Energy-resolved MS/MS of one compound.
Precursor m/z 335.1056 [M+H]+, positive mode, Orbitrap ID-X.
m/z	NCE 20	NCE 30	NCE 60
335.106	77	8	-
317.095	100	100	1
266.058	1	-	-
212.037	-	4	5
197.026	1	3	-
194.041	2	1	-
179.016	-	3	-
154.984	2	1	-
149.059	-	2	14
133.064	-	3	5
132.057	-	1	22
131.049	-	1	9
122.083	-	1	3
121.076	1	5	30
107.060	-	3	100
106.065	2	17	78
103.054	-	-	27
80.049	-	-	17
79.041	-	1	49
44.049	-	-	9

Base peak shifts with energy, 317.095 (C16H17N2O3S+) first, then 107.060 (C6H7N2+) at the top of the ramp.
{"formula": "C16H18N2O4S", "name": "2-ethyl-5-{[(1S)-1-(pyridin-3-yl)ethyl]sulfamoyl}benzoic acid", "smiles": "CCc1ccc(S(=O)(=O)NC(C)c2cccnc2)cc1C(=O)O"}
